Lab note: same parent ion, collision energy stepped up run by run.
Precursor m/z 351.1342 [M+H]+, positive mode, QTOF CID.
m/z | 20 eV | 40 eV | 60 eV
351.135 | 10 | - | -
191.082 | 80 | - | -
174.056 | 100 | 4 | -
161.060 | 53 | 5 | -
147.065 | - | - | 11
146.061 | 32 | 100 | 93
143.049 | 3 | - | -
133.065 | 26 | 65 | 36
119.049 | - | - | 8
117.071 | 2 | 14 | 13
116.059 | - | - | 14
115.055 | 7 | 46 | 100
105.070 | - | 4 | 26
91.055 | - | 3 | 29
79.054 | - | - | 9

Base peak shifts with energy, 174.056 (C10H8NO2+) first, then 115.055 (C9H7+) at the top of the ramp.
- Formula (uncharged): C20H18N2O4
- Inferred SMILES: O=C(CN1Cc2ccccc2C1=O)NC1CC(C(=O)O)c2ccccc21
- Putative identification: 3-[2-(1-oxo-2,3-dihydro-1H-isoindol-2-yl)acetamido]-2,3-dihydro-1H-indene-1-carboxylic acid
